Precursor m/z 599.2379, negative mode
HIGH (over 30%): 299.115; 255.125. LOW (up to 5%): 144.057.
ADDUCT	[2M-H]-
NEUTRAL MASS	300.1222
FORMULA	C15H16N4O3
SMILES	O=C(O)C1CCCN(C(=O)c2cccc(-n3cncn3)c2)C1
INSTRUMENT	Bruker timsTOF Pro 2
COLLISION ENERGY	40 eV
CCS	229.8
